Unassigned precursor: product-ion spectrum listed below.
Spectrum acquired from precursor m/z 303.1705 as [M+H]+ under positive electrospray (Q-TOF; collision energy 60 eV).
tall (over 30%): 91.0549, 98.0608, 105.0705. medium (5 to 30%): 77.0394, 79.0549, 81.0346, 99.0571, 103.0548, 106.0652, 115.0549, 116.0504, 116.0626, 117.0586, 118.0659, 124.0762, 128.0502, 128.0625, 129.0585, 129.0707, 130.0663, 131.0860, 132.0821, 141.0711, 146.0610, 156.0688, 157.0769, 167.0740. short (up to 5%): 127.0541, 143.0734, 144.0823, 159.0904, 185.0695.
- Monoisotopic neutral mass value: 302.1630
- Precursor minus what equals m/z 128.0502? C8H17NO3
- Telltale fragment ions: 91.0549 = benzyl/tropylium
- Formula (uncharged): C17H22N2O3
- Rings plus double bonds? 8
- Functional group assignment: amide, lactam, benzene ring, piperazine
- In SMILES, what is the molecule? CCOC1CC(C(=O)N2CCNC(=O)C2c2ccccc2)C1
